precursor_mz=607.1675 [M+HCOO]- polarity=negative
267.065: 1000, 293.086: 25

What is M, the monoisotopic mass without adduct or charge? 562.1686. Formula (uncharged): C27H30O13. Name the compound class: Phenylpropanoids and polyketides > Isoflavonoids > Isoflavonoid O-glycosides. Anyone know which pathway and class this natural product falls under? Shikimates and Phenylpropanoids; Isoflavonoids; Isoflavones. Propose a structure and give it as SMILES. C1(COC2OCC(O)(CO)C2O)OC(Oc2ccc3c(=O)c(-c4ccc(OC)cc4)coc3c2)C(O)C(O)C1O. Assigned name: 4'-Methoxy-7-[6-O-D-apio-beta-D-furanosyl-beta-D-glucopyranosyloxy]isoflavone. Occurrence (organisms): Glycosmis pentaphylla. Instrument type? Orbitrap ID-X. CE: 20% (normalized).
